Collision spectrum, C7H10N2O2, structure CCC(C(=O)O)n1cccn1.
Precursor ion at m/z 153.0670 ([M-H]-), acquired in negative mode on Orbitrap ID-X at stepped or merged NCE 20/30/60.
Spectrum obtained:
153.0667:100[C7H9N2O2-] 109.0769:5[C6H9N2-] 107.0609:2[C6H7N2-] 67.0299:10[C3H3N2-] 52.0191:4[C3H2N-]
